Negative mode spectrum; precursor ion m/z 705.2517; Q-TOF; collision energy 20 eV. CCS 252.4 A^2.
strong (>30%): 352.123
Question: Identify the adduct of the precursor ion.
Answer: [2M-H]-
Question: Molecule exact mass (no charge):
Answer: 353.1297
Question: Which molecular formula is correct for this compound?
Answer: C17H23NO5S
Question: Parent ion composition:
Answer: C34H45N2O10S2-
Question: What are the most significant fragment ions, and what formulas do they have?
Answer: 352.123 C17H22NO5S-
